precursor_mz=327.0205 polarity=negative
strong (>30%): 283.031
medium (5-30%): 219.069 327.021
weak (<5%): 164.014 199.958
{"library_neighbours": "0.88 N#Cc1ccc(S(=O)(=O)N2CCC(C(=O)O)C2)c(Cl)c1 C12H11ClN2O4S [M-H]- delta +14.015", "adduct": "[M-H]-", "formula": "C13H13ClN2O4S", "precursor_ion": "C13H12ClN2O4S-", "smiles": "CC1CN(S(=O)(=O)c2ccc(C#N)c(Cl)c2)CC1C(=O)O", "instrument": "Orbitrap ID-X", "collision_energy": "NCE 20"}
